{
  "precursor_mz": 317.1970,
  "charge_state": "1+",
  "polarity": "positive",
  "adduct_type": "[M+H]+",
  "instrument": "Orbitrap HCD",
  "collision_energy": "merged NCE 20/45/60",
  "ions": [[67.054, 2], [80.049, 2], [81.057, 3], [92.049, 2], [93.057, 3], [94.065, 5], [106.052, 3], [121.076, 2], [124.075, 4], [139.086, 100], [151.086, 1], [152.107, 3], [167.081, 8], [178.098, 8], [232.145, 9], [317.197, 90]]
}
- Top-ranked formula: C17H24N4O2
- Elucidated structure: CN(C)c1ccnc(C(=O)N2CCC(N3CCCC3=O)CC2)c1
- Compound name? 1-{1-[4-(dimethylamino)pyridine-2-carbonyl]piperidin-4-yl}pyrrolidin-2-one
